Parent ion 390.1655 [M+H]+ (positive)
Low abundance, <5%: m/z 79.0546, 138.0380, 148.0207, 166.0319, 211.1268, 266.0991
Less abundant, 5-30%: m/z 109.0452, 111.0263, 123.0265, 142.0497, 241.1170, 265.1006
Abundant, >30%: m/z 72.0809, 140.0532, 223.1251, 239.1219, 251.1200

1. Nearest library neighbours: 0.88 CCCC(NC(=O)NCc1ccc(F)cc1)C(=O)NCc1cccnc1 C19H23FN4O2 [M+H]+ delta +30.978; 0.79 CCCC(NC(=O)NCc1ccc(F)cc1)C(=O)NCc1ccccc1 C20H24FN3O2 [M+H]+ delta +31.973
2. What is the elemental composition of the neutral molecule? C20H24FN3O2S
3. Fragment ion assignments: 251.1200 C13H16FN2O2+; 223.1251 C12H16FN2O+; 140.0532 C7H10NS+; 111.0263 C6H7S+; 72.0809 C4H10N+
4. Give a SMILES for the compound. c1(CNC(=O)NC(CCC)C(=O)N2CCc3sccc3C2)ccc(F)cc1
5. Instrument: Bruker timsTOF Pro 2
6. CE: 20/40/60 eV combined
7. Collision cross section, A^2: 194.7
